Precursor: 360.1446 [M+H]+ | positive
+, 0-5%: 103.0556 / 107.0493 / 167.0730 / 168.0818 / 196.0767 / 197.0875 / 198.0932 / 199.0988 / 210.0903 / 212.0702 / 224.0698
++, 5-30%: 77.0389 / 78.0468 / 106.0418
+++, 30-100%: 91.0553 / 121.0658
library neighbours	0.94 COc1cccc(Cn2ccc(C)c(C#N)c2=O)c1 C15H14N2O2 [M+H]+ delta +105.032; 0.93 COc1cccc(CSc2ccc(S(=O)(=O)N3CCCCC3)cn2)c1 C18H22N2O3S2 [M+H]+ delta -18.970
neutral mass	359.1369
candidate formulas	C19H21NO6 (+1.2 ppm), C12H24ClF2N5OS (+4.2 ppm), C10H24ClFN7O2P (-7.9 ppm); 69 CHNOPSFCl formulas within 10 ppm
formula	C19H21NO6
precursor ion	C19H22NO6+
fragments	121.0658 C8H9O+; 106.0418 C7H6O+; 91.0553 C7H7+; 78.0468 C6H6+; 77.0389 C6H5+
smiles	COc1cccc(COC(C)C(=O)Nc2ccc(OC)cc2C(=O)O)c1
instrument	Bruker timsTOF Pro 2
collision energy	60 eV
ccs	181.9
